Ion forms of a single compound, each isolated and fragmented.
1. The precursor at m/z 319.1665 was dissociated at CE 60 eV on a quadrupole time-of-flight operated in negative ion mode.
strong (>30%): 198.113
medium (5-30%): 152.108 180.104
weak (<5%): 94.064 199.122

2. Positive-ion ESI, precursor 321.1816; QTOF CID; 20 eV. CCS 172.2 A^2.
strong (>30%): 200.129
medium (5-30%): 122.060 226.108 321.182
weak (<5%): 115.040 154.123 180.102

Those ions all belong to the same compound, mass 320.1738 from 319.1665 as [M-H]-; 320.1743 from 321.1816 as [M+H]+.
1. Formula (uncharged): C17H24N2O4
2. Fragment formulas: from the [M+H]+ precursor, 226.108 C11H16NO4+; 200.129 C10H18NO3+; 122.060 C7H8NO+
3. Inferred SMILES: Cc1cc(C)c(C(=O)N2CCC(C3CCC(C(=O)O)O3)CC2)[nH]1
